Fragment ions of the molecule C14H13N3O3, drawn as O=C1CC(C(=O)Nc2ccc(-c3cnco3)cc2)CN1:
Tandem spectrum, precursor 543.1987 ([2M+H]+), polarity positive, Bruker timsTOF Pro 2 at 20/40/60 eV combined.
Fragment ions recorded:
84.044   3 (C4H6NO+)
161.071   15 (C9H9N2O+)
215.081   7 (C12H11N2O2+)
243.078   17 (C13H11N2O3+)
272.103   100 (C14H14N3O3+)
